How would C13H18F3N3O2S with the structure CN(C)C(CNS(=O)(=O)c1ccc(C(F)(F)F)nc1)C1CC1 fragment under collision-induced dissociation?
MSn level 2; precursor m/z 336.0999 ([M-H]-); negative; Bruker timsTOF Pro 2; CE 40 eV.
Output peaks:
| m/z | rel. int. | ion |
|---|---|---|
| 146.022 | 100 | C6H3F3N- |
| 161.033 | 3 |  |
| 162.018 | 8 |  |
| 209.984 | 81 | C6H3F3NO2S- |
CCS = 173.4
